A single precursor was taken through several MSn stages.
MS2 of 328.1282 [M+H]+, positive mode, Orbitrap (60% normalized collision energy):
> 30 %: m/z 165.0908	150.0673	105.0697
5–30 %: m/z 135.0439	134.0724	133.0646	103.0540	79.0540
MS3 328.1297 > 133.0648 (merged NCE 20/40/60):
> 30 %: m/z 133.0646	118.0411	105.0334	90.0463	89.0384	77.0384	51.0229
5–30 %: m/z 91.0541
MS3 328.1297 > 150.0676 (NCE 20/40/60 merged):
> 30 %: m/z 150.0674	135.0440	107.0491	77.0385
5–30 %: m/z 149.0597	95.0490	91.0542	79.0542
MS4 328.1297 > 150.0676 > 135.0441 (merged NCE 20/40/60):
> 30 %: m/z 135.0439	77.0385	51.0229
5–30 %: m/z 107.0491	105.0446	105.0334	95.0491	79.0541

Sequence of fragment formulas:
C17H18N3O4+ -(C8H9N3O3)-> C9H9O+
C17H18N3O4+ -(C8H8N3O2)-> C9H10O2+ -(CH3)-> C8H7O2+
Which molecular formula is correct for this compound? C17H17N3O4
Canonical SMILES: COc1ccc(CCn2c(=O)[nH]c3cccnc3c2=O)cc1OC
